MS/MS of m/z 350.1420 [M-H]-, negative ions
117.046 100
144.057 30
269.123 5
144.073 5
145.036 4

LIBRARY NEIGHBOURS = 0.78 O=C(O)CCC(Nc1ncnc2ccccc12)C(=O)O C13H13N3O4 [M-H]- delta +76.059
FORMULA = C19H18FN5O
FRAGMENTS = 144.057 C8H6N3-; 117.046 C7H5N2-
GROUPS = amide, aniline nitrogen, benzene ring, pyrrolidine, aryl fluoride
SMILES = O=C(Nc1c(F)cccc1N1CCCC1)c1ncn(-c2ccccc2)n1
INSTRUMENT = Bruker timsTOF Pro 2
COLLISION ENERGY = 40 eV
CCS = 190.5
